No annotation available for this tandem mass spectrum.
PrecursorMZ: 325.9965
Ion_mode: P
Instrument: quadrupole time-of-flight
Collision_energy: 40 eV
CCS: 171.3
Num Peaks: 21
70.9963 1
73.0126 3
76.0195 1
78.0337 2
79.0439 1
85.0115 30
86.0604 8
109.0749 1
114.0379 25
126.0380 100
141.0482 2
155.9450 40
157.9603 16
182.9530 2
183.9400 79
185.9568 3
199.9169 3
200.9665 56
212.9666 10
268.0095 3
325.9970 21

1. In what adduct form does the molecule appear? [M+H]+
2. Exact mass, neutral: 324.9884
3. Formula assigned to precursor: C12H13BrN3OS+
4. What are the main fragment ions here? 212.9666 C7H6BrN2O+, 200.9665 C6H6BrN2O+, 183.9400 C6H3BrNO+, 157.9603 C5H5BrN+, 155.9450 C5H3BrN+, 126.0380 C6H8NS+, 114.0379 C5H8NS+
5. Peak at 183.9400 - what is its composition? C6H3BrNO+
6. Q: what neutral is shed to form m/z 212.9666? C5H7NS
7. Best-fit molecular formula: C12H12BrN3OS
8. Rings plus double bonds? 8
9. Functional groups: amide; pyridine; thiazole; aryl bromide
10. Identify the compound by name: 5-bromo-N-[(2,4-dimethyl-1,3-thiazol-5-yl)methyl]pyridine-3-carboxamide
11. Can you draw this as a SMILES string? Cc1nc(C)c(CNC(=O)c2cncc(Br)c2)s1
